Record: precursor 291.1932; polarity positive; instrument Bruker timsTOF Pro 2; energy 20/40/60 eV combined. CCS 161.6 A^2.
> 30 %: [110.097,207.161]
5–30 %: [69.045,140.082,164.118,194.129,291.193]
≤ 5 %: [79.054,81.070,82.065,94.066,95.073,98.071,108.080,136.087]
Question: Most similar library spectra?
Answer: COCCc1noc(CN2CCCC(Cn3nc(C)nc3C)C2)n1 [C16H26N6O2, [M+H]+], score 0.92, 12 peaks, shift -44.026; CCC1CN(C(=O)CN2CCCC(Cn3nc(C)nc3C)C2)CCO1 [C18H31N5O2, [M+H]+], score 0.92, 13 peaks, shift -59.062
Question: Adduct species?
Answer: [M+H]+
Question: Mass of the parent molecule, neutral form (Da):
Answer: 290.1855
Question: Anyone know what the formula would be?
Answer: C14H22N6O
Question: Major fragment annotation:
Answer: 207.161 C11H19N4+, 194.129 C10H16N3O+, 164.118 C9H14N3+, 140.082 C6H10N3O+, 136.087 C7H10N3+, 110.097 C7H12N+, 82.065 C5H8N+, 69.045 C3H5N2+
Question: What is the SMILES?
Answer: Cc1noc(CN2CCCC(Cn3nc(C)nc3C)C2)n1
